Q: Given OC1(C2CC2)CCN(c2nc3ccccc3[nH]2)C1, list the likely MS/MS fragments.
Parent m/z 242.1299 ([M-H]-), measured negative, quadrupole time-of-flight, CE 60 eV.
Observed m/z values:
Tall, over 30%: 131.049
Medium, 5 to 30%: 117.046 [C7H5N2-], 142.042 [C8H4N3-]
